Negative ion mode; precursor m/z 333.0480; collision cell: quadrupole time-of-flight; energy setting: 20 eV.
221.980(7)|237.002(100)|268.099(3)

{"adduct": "[M-H]-", "neutral_mass": "334.0558", "candidate_formulas": "C11H18ClF3N2S2 (+0.2 ppm), C12H18Cl2F2O4 (+0.8 ppm), C14H14N4O2S2 (-1.6 ppm), C11H21ClFO4PS (-5.4 ppm); 109 CHNOPSFCl formulas within 10 ppm", "formula": "C14H14N4O2S2", "fragments": "221.980 C8H4N3OS2-", "rdbe": "10", "groups": "methoxy; aniline nitrogen; thioether; benzene ring", "smiles": "COc1ccc(Nc2nnc(SCc3ncc(C)o3)s2)cc1", "name": "N-(4-methoxyphenyl)-5-{[(5-methyl-1,3-oxazol-2-yl)methyl]sulfanyl}-1,3,4-thiadiazol-2-amine"}
